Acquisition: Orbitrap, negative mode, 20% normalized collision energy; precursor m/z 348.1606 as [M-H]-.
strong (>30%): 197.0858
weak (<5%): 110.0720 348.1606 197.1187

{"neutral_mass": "349.1685", "formula": "C15H23N7OS", "fragments": "197.0858 C8H13N4S-, 110.0720 C5H8N3-", "smiles": "CCc1nsc(N2CCN(C(=O)Nc3cn(C)nc3CC)CC2)n1"}
